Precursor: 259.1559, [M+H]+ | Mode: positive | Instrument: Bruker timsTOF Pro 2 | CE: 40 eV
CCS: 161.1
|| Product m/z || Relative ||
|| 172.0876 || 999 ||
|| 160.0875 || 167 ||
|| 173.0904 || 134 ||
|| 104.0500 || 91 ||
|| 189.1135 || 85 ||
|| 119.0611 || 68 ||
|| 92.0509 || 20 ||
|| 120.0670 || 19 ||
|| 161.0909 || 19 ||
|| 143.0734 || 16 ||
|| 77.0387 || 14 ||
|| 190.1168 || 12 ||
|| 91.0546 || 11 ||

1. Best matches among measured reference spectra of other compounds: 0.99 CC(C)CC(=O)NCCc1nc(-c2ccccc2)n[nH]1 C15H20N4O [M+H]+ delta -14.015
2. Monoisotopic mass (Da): 258.1481
3. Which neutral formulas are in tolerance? C14H18N4O (+2.2 ppm), C11H19FN4O2 (-2.2 ppm), C14H26S2 (+4.0 ppm); 10 CHNOPSFCl formulas within 10 ppm
4. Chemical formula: C14H18N4O
5. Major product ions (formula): 189.1135 C10H13N4+; 172.0876 C10H10N3+; 160.0875 C9H10N3+
6. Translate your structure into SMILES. O=C(CCC)NCCc1nc(-c2ccccc2)n[nH]1
